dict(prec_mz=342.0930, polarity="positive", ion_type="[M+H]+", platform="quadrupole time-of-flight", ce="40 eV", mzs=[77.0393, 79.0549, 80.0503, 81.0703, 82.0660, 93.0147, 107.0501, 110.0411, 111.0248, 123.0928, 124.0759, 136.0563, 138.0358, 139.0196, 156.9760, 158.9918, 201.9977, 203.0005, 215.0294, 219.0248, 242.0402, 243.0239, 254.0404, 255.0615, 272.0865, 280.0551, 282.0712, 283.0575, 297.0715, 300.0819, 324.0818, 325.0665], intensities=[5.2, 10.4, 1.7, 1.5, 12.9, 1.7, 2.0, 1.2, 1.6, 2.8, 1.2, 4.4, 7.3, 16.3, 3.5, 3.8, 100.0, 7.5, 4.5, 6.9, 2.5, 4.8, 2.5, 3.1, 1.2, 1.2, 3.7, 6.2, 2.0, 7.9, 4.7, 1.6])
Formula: C14H16FN3O4S
Smiles: NS(=O)(=O)c1ccc(C(=O)N2C3CCC2CC(=O)NC3)cc1F
Name: 2-fluoro-4-{4-oxo-3,9-diazabicyclo[4.2.1]nonane-9-carbonyl}benzene-1-sulfonamide
